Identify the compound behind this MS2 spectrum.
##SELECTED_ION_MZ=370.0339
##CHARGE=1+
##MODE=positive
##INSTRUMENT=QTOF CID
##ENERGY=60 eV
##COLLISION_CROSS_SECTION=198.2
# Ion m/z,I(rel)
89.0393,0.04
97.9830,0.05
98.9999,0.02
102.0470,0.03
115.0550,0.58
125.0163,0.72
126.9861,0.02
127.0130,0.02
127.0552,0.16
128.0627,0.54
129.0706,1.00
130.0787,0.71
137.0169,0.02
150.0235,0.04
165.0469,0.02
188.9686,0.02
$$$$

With [M+H]+ as the ion type, we get M = 370.0339 - 1.0073 = 369.0266.
My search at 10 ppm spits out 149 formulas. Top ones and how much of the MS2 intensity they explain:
C13H11N3O8S -0.2 ppm, 100%
C11H13F2N3O5S2 +0.4 ppm, 100%
C12H13ClFNO9 +0.9 ppm, 100%
C16H16ClNO3S2 +1.7 ppm, 100%
The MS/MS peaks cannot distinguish C16H16ClNO3S2 from C13H11N3O8S. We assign C16H16ClNO3S2 (+1.7 ppm error, RDBE 9).
Proposed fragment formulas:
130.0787 C10H10+, loss of C6H7ClNO3S2
129.0706 C10H9+, loss of C6H8ClNO3S2
128.0627 C10H8+, loss of C6H9ClNO3S2
127.0552 C10H7+, loss of C6H10ClNO3S2
125.0163 C7H6Cl+, loss of C9H11NO3S2; chlorobenzyl
115.0550 C9H7+, loss of C7H10ClNO3S2
89.0393 C7H5+, loss of C9H12ClNO3S2
Rough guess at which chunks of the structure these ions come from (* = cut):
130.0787 *c1cccc(C2CC(*)C2)c1
129.0706 *c1cccc(C2CC(*)C2)c1
128.0627 *c1cccc(C2CC(*)C2)c1
127.0552 *c1cccc(C2CC(*)C2)c1
The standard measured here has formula C16H16ClNO3S2 and structure CS(=O)(=O)c1ccc(C(=O)NC2CC(c3cccc(Cl)c3)C2)s1.
